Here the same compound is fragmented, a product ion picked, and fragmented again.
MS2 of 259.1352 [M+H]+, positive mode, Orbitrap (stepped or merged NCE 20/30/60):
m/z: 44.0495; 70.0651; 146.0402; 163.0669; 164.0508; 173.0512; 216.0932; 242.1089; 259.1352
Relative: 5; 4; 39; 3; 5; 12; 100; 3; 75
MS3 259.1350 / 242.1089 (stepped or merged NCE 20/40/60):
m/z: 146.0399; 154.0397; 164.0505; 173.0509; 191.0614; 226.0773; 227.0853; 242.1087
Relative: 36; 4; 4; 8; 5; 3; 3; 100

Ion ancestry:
C14H16FN4+, minus H3N gives C14H13FN3+
Formula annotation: C14H15FN4
SMILES: Fc1ccc(-c2cncc(N3CCNCC3)n2)cc1
